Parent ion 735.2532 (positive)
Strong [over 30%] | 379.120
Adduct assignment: [2M+Na]+. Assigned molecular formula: C18H20N4O2S. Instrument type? Bruker timsTOF Pro 2. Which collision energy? 20 eV. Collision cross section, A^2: 265.6.
